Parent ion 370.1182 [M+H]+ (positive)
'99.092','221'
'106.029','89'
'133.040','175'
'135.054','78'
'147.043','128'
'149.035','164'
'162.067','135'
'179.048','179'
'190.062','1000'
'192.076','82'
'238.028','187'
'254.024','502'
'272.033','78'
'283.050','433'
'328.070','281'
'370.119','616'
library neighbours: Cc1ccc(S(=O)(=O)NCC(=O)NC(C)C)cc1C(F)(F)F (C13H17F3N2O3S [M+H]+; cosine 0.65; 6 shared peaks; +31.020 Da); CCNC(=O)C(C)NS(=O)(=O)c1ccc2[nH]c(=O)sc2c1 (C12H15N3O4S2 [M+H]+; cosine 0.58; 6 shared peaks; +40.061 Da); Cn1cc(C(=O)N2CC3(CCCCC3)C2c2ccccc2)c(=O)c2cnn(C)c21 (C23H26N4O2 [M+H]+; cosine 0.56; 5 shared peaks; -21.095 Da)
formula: C14H19N5O5S
rdbe: 8
smiles: CC(C)NC(=O)CNS(=O)(=O)c1cnc2c(c1)c(=O)n(C)c(=O)n2C
instrument: Bruker timsTOF Pro 2
collision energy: stepped 20/40/60 eV
ccs: 191.9
